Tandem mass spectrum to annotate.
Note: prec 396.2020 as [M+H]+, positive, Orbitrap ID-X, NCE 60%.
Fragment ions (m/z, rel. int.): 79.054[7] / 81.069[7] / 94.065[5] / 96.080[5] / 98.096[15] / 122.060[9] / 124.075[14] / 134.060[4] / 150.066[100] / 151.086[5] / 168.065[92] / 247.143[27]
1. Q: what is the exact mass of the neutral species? 395.1957
2. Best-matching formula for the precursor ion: C21H26N5O3+
3. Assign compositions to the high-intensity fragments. 247.143 C14H19N2O2+; 150.066 C7H8N3O+; 124.075 C7H10NO+; 122.060 C7H8NO+; 98.096 C6H12N+
4. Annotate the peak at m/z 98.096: C6H12N+
5. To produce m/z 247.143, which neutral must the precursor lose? C7H7N3O
6. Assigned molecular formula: C21H25N5O3
7. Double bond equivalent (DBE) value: 12
8. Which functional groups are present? amide, piperidine, imidazole
9. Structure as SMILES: n12cc(C)nc1ccc(OCC1CCN(C(=O)c3noc4c3CCCC4)CC1)n2
